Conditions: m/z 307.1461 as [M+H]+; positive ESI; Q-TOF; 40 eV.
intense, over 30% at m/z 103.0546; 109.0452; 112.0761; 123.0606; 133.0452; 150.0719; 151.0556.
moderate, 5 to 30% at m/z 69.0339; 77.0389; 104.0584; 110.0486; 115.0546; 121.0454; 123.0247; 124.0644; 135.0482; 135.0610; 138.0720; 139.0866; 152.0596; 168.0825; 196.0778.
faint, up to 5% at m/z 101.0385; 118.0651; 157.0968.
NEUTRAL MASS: 306.1380
PRECURSOR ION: C16H20FN2O3+
FRAGMENTS: 151.0556 C9H8FO+, 150.0719 C9H9FN+, 135.0482 C8H6FN+, 133.0452 C9H6F+, 123.0606 C8H8F+, 112.0761 C6H10NO+, 109.0452 C7H6F+, 103.0546 C8H7+
DIAGNOSTIC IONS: 109.0452 = fluorobenzyl, 77.0389 = phenyl
FORMULA: C16H19FN2O3
RDBE: 8
GROUPS: amide, lactam, benzene ring, aryl fluoride
SMILES: CC1CC(=O)NC(C(=O)NC2(c3ccccc3F)COC2)C1
NAME: rac-(2R,4R)-N-[3-(2-fluorophenyl)oxetan-3-yl]-4-methyl-6-oxopiperidine-2-carboxamide
